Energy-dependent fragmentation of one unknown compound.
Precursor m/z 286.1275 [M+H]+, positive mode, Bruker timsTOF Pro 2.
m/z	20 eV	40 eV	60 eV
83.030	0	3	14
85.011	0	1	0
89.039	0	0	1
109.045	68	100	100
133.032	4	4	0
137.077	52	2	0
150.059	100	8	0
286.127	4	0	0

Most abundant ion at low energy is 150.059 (C5H12NO2S+); at high energy it is 109.045 (C7H6F+).
Fragments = 150.059 C5H12NO2S+, 137.077 C9H10F+, 109.045 C7H6F+
Formula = C14H20FNO2S
Smiles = CCC(NCC1CCCS1(=O)=O)c1ccccc1F
